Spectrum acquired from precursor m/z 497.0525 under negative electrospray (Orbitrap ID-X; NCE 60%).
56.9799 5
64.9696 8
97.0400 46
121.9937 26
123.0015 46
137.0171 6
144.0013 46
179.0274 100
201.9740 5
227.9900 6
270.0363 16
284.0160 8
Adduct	[M-H]-
Formula	C20H20ClFN4O4S2
Fragments	179.0274 C10H8ClO-, 97.0400 C4H5N2O-, 64.9696 HO2S-
Smiles	c1(NC(=O)C2CCCN(S(=O)(=O)c3cc(-c4noc(CC)n4)cs3)C2)ccc(F)c(Cl)c1
